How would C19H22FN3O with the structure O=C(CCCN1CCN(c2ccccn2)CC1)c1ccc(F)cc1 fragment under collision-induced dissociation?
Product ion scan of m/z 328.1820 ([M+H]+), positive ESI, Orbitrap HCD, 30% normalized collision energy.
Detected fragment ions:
{"mz_array": [121.0760,123.0240,147.0918,149.1074,165.0712,328.1833],
 "intensity_array": [67,13,11,2,100,6],
 "ion": ["C7H9N2+","C7H4FO+","C9H11N2+","C9H13N2+","C10H10FO+","C19H23FN3O+"]}
